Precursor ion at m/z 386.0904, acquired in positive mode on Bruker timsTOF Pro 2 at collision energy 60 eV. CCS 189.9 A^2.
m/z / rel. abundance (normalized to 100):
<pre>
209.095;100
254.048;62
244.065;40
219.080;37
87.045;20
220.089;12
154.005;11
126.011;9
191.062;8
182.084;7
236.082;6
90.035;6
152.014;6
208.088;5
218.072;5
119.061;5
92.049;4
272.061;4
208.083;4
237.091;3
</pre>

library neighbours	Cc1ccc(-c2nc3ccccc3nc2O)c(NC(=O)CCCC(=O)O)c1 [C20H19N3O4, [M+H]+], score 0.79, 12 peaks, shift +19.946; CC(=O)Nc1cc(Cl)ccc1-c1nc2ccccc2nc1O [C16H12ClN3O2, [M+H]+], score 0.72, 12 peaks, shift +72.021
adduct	[M+H]+
candidate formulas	C19H16ClN3O4 (+0.5 ppm), C13H19F3N3O3PS (-1.5 ppm), C11H20ClF4N3O3S (-4.9 ppm), C9H19F3N3O8P (-8.0 ppm); 161 CHNOPSFCl formulas within 10 ppm
formula	C19H16ClN3O4
precursor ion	C19H17ClN3O4+
groups	carboxylic acid, amide, benzene ring, aryl chloride
smiles	O=C(O)CCCC(=O)Nc1cc(Cl)ccc1-c1nc2ccccc2nc1O
name	4-{[5-chloro-2-(3-hydroxyquinoxalin-2-yl)phenyl]carbamoyl}butanoic acid
